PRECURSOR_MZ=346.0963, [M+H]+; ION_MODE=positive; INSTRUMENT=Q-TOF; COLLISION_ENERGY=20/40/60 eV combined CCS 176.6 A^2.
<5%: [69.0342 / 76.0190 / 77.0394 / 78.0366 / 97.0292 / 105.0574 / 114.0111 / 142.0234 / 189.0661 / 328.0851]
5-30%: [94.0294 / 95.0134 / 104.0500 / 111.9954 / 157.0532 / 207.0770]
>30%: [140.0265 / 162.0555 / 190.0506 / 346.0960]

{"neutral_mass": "345.0880", "precursor_ion": "C17H17ClN3O3+", "fragments": "207.0770 C10H11N2O3+; 190.0506 C10H8NO3+; 162.0555 C9H8NO2+; 157.0532 C7H10ClN2+; 140.0265 C7H7ClN+; 111.9954 C5H3ClN+; 104.0500 C7H6N+; 94.0294 C5H4NO+", "formula": "C17H16ClN3O3", "rdbe": "11", "groups": "amide; pyridine; furan; aryl chloride", "smiles": "Cc1oc(-c2ccco2)nc1CC(=O)NC(C)c1ccc(Cl)cn1"}
